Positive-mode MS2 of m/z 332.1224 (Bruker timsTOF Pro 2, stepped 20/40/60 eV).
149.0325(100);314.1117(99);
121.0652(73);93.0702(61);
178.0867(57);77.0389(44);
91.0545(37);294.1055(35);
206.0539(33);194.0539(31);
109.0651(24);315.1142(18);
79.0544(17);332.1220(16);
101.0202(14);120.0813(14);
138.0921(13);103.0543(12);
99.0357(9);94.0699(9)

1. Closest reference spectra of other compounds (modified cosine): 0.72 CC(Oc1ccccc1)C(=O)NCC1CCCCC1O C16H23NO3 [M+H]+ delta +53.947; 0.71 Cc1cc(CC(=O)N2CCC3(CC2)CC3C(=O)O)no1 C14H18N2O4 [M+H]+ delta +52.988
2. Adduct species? [M+H]+
3. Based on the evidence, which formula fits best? C14H16F3N3O3
4. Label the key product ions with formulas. 314.1117 C14H15F3N3O2+; 178.0867 C10H12NO2+; 149.0325 C5H4F3N2+; 121.0652 C8H9O+; 93.0702 C7H9+
5. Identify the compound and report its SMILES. O=C(O)C1CC12CCN(C(=O)Cn1ccc(C(F)(F)F)n1)CC2
6. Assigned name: 6-{2-[3-(trifluoromethyl)-1H-pyrazol-1-yl]acetyl}-6-azaspiro[2.5]octane-1-carboxylic acid
